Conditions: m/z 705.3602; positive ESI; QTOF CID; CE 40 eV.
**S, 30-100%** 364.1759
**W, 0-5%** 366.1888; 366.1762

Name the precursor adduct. [2M+Na]+
Give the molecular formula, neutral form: C18H23N5O2
